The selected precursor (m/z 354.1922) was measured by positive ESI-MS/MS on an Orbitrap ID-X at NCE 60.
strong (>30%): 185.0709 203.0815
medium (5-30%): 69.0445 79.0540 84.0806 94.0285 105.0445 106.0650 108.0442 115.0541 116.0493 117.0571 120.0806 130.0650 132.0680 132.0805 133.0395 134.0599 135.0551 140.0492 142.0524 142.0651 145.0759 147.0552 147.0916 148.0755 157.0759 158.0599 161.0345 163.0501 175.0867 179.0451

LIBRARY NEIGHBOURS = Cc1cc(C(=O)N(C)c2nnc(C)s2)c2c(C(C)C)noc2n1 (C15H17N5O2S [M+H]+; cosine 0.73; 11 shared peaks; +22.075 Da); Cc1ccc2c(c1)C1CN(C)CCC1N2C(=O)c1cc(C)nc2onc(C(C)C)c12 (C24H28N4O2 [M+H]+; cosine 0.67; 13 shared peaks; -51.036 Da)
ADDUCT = [M+H]+
CANDIDATE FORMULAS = C11H24F5N5O2 (-0.3 ppm), C19H23N5O2 (-0.7 ppm), C11H25ClFN9O (-1.5 ppm), C13H29Cl2N7 (-3.5 ppm); 17 CHNOPSFCl formulas within 5 ppm
FORMULA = C19H23N5O2
FRAGMENTS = 203.0815 C11H11N2O2+; 185.0709 C11H9N2O+; 163.0501 C8H7N2O2+; 133.0395 C7H5N2O+; 106.0650 C7H8N+
SMILES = Cc1cc(C(=O)N2CCCC(n3ccnc3)C2)c2c(C(C)C)noc2n1
